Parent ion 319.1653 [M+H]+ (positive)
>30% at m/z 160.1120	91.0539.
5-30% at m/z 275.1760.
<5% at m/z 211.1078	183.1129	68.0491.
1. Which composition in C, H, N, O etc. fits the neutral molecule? C17H22N2O4
2. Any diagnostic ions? 91.0539 = benzyl/tropylium
3. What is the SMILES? O=C(C1CCCN1C(=O)OCc1ccccc1)N1CCOCC1
4. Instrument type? Orbitrap ID-X
5. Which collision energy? NCE 20/30/60 merged
